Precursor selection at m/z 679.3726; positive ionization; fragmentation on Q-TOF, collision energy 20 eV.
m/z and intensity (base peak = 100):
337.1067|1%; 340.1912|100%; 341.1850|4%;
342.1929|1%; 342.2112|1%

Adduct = [2M+H]+
Neutral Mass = 339.1834
Formula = C21H25NO3
Fragments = 340.1912 C21H26NO3+
